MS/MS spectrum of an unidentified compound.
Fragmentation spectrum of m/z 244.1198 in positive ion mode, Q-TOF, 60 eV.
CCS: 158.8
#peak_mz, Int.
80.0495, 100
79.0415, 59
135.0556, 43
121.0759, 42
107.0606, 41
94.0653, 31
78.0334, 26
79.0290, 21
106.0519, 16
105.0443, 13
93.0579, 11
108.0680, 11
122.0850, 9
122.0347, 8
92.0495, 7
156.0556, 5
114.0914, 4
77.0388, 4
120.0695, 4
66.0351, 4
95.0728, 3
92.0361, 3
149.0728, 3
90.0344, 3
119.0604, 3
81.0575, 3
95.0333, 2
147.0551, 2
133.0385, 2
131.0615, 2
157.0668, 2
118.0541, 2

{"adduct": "[M+H]+", "fragments": "135.0556 C7H7N2O+, 121.0759 C7H9N2+, 107.0606 C6H7N2+, 80.0495 C5H6N+, 79.0415 C5H5N+", "formula": "C12H13N5O", "rdbe": "9", "groups": "amide, pyridine", "smiles": "CN(C)c1ccc(C(=O)Nc2cnccn2)cn1"}
